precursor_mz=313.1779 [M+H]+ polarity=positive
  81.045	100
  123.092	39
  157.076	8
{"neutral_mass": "312.1699", "candidate_formulas": "C13H29O6P (+1.4 ppm), C16H20N6O (+2.4 ppm), C11H20F4N6 (+6.6 ppm); 31 CHNOPSFCl formulas within 10 ppm", "formula": "C16H20N6O", "fragments": "157.076 C10H9N2+; 123.092 C7H11N2+; 81.045 C4H5N2+", "groups": "alcohol, aniline nitrogen, benzene ring, pyrazole", "smiles": "CC(C)n1cc(CNc2ccc(-n3cc(CO)nn3)cc2)cn1", "name": "{1-[4-({[1-(propan-2-yl)-1H-pyrazol-4-yl]methyl}amino)phenyl]-1H-1,2,3-triazol-4-yl}methanol", "instrument": "Bruker timsTOF Pro 2", "collision_energy": "40 eV", "ccs": "189.2"}
